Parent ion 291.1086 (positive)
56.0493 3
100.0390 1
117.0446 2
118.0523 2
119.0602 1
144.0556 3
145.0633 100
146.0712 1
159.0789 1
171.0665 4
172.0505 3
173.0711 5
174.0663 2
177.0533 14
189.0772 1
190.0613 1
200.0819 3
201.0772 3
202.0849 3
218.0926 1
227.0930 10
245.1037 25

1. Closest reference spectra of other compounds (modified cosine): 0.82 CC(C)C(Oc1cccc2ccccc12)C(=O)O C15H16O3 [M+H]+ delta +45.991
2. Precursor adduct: [M+H]+
3. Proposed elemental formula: C13H14N4O4
4. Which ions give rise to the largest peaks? 245.1037 C12H13N4O2+; 227.0930 C12H11N4O+; 202.0849 C10H10N4O+; 201.0772 C10H9N4O+; 173.0711 C10H9N2O+; 171.0665 C9H7N4+; 145.0633 C8H7N3+; 56.0493 C3H6N+
5. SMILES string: CC(O)(CNC(=O)c1ccc(-n2ccnc2)nc1)C(=O)O
6. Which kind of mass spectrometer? Orbitrap ID-X
7. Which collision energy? NCE 60%
